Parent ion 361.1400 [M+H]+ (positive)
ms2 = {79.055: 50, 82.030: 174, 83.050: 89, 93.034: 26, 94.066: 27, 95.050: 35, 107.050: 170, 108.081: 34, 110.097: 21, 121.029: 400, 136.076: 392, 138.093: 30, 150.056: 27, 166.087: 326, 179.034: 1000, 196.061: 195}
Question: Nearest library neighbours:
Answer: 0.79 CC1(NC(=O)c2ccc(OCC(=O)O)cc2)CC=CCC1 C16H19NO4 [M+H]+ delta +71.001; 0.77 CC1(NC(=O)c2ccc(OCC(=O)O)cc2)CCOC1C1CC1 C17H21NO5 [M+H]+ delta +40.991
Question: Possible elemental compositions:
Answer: C18H20N2O6 (+1.6 ppm), C27H17F (+3.6 ppm), C14H24F3O5P (+3.8 ppm), C14H16N8O4 (+9.1 ppm); 96 CHNOPSFCl formulas within 10 ppm
Question: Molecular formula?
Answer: C18H20N2O6
Question: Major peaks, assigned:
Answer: 179.034 C9H7O4+, 136.076 C8H10NO+, 121.029 C7H5O2+
Question: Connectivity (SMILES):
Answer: Cc1cc(C2(NC(=O)c3ccc(OCC(=O)O)cc3)CCOCC2)on1
Question: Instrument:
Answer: Bruker timsTOF Pro 2
Question: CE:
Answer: 40 eV
Question: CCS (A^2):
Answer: 189.2
